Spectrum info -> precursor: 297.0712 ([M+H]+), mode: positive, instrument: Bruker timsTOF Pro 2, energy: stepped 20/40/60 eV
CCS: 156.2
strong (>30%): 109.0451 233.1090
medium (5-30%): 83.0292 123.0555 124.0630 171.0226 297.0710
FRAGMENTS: 171.0226 C6H7N2O2S+; 124.0630 C6H8N2O+; 123.0555 C6H7N2O+; 109.0451 C7H6F+
DIAGNOSTIC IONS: 109.0451 = fluorobenzyl
FORMULA: C13H13FN2O3S
RDBE: 8
SMILES: COc1cccnc1NS(=O)(=O)Cc1cccc(F)c1
